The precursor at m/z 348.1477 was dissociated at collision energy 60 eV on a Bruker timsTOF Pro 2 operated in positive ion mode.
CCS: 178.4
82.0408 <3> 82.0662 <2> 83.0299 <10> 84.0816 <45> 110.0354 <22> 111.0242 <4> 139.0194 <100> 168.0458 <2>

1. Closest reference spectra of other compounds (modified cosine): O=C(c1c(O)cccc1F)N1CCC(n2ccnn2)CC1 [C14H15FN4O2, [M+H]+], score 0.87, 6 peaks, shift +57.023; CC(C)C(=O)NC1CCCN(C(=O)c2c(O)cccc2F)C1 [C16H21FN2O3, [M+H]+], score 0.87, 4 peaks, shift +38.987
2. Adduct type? [M+H]+
3. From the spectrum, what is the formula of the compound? C16H18FN5O3
4. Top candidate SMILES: NC(=O)c1ncn(C2CCN(C(=O)c3c(O)cccc3F)CC2)c1N
